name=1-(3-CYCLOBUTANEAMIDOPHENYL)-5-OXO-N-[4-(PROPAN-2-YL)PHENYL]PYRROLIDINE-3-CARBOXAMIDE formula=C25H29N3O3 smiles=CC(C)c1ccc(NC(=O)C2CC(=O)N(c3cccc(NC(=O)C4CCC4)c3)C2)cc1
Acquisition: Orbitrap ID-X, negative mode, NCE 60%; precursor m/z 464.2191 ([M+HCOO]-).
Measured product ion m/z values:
173.0711 [5%] 188.1071 [85%] 201.1024 [24%]
216.0649 [3%] 216.1020 [100%]
